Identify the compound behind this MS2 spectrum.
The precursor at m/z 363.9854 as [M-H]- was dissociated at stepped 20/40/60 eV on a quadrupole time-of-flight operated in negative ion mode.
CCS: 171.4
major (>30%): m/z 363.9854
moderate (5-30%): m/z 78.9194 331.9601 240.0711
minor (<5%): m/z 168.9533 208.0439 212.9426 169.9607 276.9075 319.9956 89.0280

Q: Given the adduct [M-H]-, what is the neutral mass? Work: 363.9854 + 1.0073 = 364.9927 Da.
The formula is C12H16BrNO5S (-1.6 ppm, RDBE 5).
Breaking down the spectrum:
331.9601 C11H11BrNO4S-, loss of methanol (CH4O)
240.0711 C11H14NO3S-, loss of CHBrO2
208.0439 C10H10NO2S-, loss of C2H5BrO3
168.9533 C6H4BrN-, loss of C6H11O5S
78.9194 Br-, loss of C12H15NO5S; bromide
Annotated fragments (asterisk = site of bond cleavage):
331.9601 *C(CC)CS(=O)(=O)Nc1cc(Br)cc(C(=O)O)c1
240.0711 *c1cc(*)cc(NS(=O)(=O)CC(CC)OC)c1
168.9533 *Nc1cc(*)cc(Br)c1
The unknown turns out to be 3-bromo-5-(2-methoxybutanesulfonamido)benzoic acid; its formula is C12H16BrNO5S and its SMILES is N(c1cc(Br)cc(C(=O)O)c1)S(=O)(=O)CC(CC)OC.
Note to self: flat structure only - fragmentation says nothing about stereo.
